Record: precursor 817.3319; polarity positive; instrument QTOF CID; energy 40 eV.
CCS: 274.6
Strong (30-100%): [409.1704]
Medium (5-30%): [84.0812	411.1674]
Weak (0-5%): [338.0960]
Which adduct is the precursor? [2M+H]+
Which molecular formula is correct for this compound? C22H24N4O2S
Which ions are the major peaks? 84.0812 C5H10N+
What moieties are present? tertiary amine; thioether; benzene ring; pyrrolidine
Compound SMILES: c1ccc2c(c1)OC(CSc1nnc(CN3CCCC3)n1-c1ccccc1)CO2
